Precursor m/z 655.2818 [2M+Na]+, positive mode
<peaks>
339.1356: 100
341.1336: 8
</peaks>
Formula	C14H24N2O4S
Instrument	Bruker timsTOF Pro 2
Collision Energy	stepped 20/40/60 eV
Ccs	258.4
